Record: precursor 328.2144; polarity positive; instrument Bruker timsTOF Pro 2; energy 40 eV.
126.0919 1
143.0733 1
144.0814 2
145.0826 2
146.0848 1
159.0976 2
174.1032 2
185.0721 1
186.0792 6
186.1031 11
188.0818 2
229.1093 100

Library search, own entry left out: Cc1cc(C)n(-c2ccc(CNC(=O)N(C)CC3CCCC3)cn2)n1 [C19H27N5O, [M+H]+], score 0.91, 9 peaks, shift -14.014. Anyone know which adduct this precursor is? [M+H]+. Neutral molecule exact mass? 327.2059. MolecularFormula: C18H25N5O. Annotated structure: Cc1cc(C)n(-c2ccc(CNC(=O)N3CCCCC3C)cn2)n1.
